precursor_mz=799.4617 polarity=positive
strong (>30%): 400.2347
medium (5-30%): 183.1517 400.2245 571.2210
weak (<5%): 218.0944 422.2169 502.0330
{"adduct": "[2M+H]+", "neutral_mass": "399.2270", "formula": "C21H29N5O3", "fragments": "400.2347 C21H30N5O3+", "rdbe": "10", "smiles": "Cc1nc(C#N)c(N2CCC(C(=O)N3CCCC(N4CCCCC4=O)C3)CC2)o1", "instrument": "Bruker timsTOF Pro 2", "collision_energy": "60 eV"}
